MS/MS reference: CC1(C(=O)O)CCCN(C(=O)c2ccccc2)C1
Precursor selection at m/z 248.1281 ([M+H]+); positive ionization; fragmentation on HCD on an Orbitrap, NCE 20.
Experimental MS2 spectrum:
# mz,Int.,Ion
98.0964,76,C6H12N+
105.0334,781,C7H5O+
119.0490,35,C8H7O+
126.0913,24,C7H12NO+
202.1227,1000,C13H16NO+
230.1177,410,C14H16NO2+
248.1280,284,C14H18NO3+
